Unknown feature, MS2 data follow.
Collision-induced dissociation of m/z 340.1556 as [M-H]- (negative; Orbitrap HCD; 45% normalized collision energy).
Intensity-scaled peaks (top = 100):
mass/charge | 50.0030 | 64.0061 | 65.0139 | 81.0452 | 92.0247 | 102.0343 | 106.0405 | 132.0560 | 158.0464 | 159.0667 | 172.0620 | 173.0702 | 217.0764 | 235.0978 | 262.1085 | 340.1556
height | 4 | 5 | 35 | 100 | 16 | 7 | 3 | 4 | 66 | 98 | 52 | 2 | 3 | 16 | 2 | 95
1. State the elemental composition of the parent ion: C21H18N5-
2. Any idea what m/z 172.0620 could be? C8H6N5-
3. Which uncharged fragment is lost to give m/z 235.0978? C7H7N
4. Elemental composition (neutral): C21H19N5
5. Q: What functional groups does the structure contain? aniline nitrogen, benzene ring, imidazole, pyrimidine
6. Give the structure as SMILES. Cc1nccn1-c1cc(NC(c2ccccc2)c2ccccc2)ncn1
